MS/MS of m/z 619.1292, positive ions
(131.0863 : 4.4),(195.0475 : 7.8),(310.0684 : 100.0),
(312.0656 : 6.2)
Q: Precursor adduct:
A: [2M+H]+
Q: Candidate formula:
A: C13H15N3O2S2
Q: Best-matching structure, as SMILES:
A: Cc1nnc(NS(=O)(=O)c2ccc3c(c2)CCCC3)s1
Q: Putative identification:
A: N-(5-methyl-1,3,4-thiadiazol-2-yl)-5,6,7,8-tetrahydronaphthalene-2-sulfonamide
Q: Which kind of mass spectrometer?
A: Bruker timsTOF Pro 2
Q: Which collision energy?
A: 40 eV
Q: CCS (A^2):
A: 239.4
